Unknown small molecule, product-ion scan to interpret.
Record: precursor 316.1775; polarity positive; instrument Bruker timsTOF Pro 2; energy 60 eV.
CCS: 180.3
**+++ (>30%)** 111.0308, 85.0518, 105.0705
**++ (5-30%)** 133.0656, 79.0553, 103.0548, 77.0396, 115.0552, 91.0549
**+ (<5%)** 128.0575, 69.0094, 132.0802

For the [M+H]+ case the neutral comes to 316.1775 - 1.0073 = 315.1702 Da.
Mass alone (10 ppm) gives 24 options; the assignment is C16H21N5O2, error +2.2 ppm, RDBE 9.
My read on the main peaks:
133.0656 C9H9O+, loss of C7H13N5O
111.0308 C3H3N4O+, loss of C13H19NO
105.0705 C8H9+, loss of C8H13N5O2
103.0548 C8H7+, loss of C8H15N5O2
85.0518 C2H5N4+, loss of C14H17NO2
79.0553 C6H7+, loss of C10H15N5O2
77.0396 C6H5+, loss of C10H17N5O2; phenyl
Note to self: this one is c1cccc2c1CC(O)C2NC(=O)Nc1ncn(C(C)(C)C)n1, C16H21N5O2.
